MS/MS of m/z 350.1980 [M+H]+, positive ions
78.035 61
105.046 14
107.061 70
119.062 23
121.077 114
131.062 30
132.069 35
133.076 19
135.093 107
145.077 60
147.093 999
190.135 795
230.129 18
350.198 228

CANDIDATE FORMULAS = C12H25ClFN9 (+0.5 ppm), C20H23N5O (+1.3 ppm), C16H28FNO6 (+1.9 ppm), C14H27F4NO4 (+8.9 ppm); 30 CHNOPSFCl formulas within 10 ppm
FORMULA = C20H23N5O
FRAGMENTS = 190.135 C11H16N3+; 147.093 C9H11N2+; 145.077 C9H9N2+; 135.093 C8H11N2+; 132.069 C8H8N2+; 121.077 C7H9N2+; 107.061 C6H7N2+; 78.035 C5H4N+
SMILES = c1ccc(-c2noc(CCN3CCCN(c4ccccn4)CC3)n2)cc1
NAME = 1-[2-(3-phenyl-1,2,4-oxadiazol-5-yl)ethyl]-4-(pyridin-2-yl)-1,4-diazepane
INSTRUMENT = Bruker timsTOF Pro 2
COLLISION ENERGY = stepped 20/40/60 eV
CCS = 176.1
